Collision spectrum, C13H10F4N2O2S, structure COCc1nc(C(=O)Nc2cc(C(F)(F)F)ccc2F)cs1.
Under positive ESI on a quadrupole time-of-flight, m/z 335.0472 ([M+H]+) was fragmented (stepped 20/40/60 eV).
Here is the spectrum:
Mz: 96.9988 I: 3
Mz: 98.0064 I: 3
Mz: 124.9934 I: 3
Mz: 156.0124 I: 100
Mz: 174.0225 I: 5
Mz: 283.0155 I: 3
Mz: 303.0217 I: 14
Mz: 335.0481 I: 3
